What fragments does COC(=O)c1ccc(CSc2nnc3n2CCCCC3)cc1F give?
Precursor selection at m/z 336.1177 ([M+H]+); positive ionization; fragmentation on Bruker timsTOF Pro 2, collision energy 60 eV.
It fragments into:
Major [30-100%] at m/z 168.060 [C7H10N3S+],154.044 [C6H8N3S+],140.028,139.056 [C8H8FO+].
Moderate [5-30%] at m/z 136.032,127.020,123.024 [C7H4FO+],115.020,109.045 [C7H6F+],108.037 [C7H5F+],105.034 [C7H5O+],77.039 [C6H5+].
